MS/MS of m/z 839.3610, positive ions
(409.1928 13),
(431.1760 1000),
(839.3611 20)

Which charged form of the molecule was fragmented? [2M+Na]+
MolecularFormula: C21H26F2N2O4
Which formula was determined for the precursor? C42H52F4N4NaO8+
Instrument: Bruker timsTOF Pro 2
Which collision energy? 20 eV
CCS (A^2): 276.5
